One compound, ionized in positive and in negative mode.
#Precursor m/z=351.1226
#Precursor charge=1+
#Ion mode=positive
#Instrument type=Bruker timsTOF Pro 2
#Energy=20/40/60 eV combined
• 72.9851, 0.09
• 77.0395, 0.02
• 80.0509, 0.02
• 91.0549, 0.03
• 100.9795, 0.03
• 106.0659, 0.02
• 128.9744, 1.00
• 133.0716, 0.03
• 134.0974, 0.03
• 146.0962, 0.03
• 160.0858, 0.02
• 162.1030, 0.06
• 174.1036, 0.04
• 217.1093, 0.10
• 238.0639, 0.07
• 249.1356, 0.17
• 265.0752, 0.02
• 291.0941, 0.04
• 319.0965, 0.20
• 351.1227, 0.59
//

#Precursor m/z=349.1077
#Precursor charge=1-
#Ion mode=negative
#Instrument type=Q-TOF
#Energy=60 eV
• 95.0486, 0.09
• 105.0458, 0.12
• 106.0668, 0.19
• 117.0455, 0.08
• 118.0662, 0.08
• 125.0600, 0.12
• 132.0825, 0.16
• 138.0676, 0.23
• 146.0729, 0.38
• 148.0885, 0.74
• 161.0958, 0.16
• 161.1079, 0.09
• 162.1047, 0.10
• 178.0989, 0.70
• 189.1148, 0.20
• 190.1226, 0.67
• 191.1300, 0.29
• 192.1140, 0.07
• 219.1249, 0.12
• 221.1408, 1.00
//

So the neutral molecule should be 350.1153 from 351.1226 as [M+H]+; 350.1150 from 349.1077 as [M-H]-.
Question: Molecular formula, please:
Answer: C16H19ClN4O3
Question: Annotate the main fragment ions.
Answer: from the [M-H]- precursor, 221.1408 C11H17N4O-, 191.1300 C10H15N4-, 178.0989 C9H12N3O-, 148.0885 C8H10N3-, 146.0729 C8H8N3-
Question: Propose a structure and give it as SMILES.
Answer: COCc1n[nH]c(C2CN(C(=O)c3ccc(Cl)o3)CC2C2CC2)n1
